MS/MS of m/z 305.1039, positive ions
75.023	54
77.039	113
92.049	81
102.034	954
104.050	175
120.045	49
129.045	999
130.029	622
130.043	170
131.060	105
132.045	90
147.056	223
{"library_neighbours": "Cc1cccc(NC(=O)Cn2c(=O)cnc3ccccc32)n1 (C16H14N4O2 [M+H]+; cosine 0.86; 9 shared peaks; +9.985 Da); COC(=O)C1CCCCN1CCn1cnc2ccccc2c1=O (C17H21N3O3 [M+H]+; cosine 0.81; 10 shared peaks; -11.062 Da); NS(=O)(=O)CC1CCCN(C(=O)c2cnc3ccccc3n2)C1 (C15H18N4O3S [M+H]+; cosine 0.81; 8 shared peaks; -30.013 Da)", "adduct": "[M+H]+", "formula": "C17H12N4O2", "fragments": "147.056 C8H7N2O+, 132.045 C8H6NO+, 131.060 C8H7N2+, 130.029 C8H4NO+, 129.045 C8H5N2+, 104.050 C7H6N+, 102.034 C7H4N+, 77.039 C6H5+", "diagnostic_ions": "77.039 = phenyl", "groups": "amide, nitrile, benzene ring, pyrimidine", "smiles": "n1(CC(=O)Nc2ccccc2C#N)cnc2ccccc2c1=O", "instrument": "Bruker timsTOF Pro 2", "collision_energy": "60 eV", "ccs": "168.0"}
